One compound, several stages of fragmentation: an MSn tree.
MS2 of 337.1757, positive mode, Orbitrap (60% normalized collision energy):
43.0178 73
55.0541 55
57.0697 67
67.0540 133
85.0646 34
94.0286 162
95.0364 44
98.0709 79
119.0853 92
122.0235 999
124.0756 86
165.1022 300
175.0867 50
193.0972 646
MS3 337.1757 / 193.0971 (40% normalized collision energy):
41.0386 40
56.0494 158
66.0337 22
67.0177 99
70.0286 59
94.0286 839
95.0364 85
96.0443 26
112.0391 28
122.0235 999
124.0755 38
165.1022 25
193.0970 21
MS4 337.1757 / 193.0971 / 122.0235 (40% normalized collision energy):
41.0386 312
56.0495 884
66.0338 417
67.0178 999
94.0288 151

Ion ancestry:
C17H25N2O5+, minus C7H12O3 gives C10H13N2O2+, minus C4H9N gives C6H4NO2+
Which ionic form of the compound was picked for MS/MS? [M+H]+
State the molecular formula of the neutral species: C17H24N2O5
What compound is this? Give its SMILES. COC(=O)C(NC(=O)c1ccnc(OC2CCOCC2)c1)C(C)C
